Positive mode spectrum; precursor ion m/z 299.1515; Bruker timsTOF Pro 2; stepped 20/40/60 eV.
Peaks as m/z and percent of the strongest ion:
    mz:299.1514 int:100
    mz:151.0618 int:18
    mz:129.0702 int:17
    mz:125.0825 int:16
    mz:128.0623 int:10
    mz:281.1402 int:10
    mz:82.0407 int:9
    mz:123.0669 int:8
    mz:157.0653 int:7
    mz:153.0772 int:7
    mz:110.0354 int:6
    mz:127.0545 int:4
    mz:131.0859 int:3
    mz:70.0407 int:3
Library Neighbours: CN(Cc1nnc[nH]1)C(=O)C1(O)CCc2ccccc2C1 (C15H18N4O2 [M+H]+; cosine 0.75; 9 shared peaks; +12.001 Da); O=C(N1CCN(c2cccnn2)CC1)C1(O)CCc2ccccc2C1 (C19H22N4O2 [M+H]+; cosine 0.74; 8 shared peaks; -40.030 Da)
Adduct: [M+H]+
Candidate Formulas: C16H18N4O2 (+4.2 ppm), C8H23ClN8S (-4.3 ppm), C11H16F2N8 (-8.0 ppm), C21H18N2 (-9.3 ppm); 29 CHNOPSFCl formulas within 10 ppm
Formula: C16H18N4O2
Fragments: 151.0618 C6H7N4O+, 129.0702 C10H9+, 125.0825 C5H9N4+
Smiles: O=C(N1CCn2cnnc2C1)C1(O)CCc2ccccc2C1
